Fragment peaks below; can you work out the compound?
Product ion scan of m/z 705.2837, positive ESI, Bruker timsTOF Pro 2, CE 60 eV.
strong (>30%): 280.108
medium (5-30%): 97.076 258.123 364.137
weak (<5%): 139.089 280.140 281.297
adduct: [2M+Na]+
neutral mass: 341.1488
precursor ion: C34H38N10NaO6+
fragments: 258.123 C14H16N3O2+, 97.076 C5H9N2+
formula: C17H19N5O3
rdbe: 11
groups: amide, tertiary amine, nitrile, benzene ring, piperazine
smiles: Cc1noc(C2CN(C(=O)COc3ccccc3C#N)CCN2C)n1
